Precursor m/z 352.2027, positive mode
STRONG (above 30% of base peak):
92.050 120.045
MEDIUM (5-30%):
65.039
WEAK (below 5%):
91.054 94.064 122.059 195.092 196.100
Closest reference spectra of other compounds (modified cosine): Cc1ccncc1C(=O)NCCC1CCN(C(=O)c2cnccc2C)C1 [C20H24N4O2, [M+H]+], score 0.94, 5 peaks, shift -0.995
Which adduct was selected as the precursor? [M+H]+
Which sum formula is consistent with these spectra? C21H25N3O2
Best-matching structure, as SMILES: Cc1ccc(N(CC(=O)N2CCCCC2)C(=O)c2ccc(C)nc2)cc1
Which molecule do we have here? 6-methyl-N-(4-methylphenyl)-N-[2-oxo-2-(piperidin-1-yl)ethyl]pyridine-3-carboxamide
Which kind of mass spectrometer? Bruker timsTOF Pro 2
CE: 60 eV
CCS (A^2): 192.6
